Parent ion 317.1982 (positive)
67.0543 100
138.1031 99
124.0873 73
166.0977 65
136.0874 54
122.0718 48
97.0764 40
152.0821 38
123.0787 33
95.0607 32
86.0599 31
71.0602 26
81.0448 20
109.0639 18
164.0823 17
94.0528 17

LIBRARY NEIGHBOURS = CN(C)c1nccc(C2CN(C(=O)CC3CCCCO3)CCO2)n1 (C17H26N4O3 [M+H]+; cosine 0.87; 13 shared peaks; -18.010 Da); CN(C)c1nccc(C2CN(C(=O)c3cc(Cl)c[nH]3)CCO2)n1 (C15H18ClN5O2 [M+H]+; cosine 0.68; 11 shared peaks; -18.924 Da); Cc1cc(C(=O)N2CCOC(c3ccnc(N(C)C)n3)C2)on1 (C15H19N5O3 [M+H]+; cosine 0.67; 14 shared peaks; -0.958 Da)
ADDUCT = [M+H]+
NEUTRAL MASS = 316.1899
FORMULA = C17H24N4O2
GROUPS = amide, morpholine, pyrimidine
SMILES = C1(CC(=O)N2CCOC(c3ccnc(N(C)C)n3)C2)C=CCC1
INSTRUMENT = Bruker timsTOF Pro 2
COLLISION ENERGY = 60 eV
CCS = 178.8
